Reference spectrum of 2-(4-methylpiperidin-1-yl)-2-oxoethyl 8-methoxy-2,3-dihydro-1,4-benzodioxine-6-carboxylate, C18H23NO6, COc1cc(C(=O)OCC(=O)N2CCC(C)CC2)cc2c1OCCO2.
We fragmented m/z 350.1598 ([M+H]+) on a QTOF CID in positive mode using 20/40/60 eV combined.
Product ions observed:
mz=193.050; I=100 / mz=165.055; I=16 / mz=107.013; I=10 /
mz=137.024; I=10 / mz=109.029; I=5 / mz=81.033; I=2
Ion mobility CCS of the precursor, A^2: 188.8
